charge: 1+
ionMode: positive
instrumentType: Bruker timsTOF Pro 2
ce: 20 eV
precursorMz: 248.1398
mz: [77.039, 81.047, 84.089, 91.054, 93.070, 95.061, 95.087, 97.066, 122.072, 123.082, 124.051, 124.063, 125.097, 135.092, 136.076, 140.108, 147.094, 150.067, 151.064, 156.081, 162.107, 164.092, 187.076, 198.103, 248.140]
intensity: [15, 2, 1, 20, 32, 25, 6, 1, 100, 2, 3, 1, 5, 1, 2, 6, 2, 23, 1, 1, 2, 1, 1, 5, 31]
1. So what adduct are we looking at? [M+H]+
2. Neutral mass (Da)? 247.1321
3. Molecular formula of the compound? C13H17N3O2
4. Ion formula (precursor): C13H18N3O2+
5. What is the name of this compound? N-{3-methoxyspiro[3.3]heptan-1-yl}pyrimidine-4-carboxamide
6. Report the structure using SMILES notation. COC1CC(NC(=O)c2ccncn2)C12CCC2
